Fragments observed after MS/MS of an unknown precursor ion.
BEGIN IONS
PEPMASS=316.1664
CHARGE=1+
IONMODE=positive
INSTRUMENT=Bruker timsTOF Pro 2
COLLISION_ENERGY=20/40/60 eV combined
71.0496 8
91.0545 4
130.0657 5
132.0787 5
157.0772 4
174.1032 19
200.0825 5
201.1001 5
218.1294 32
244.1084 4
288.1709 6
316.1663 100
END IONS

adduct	[M+H]+
formula	C17H21N3O3
smiles	Cc1ccccc1-c1cc(NC(=O)C2CCCO2)n(CCO)n1
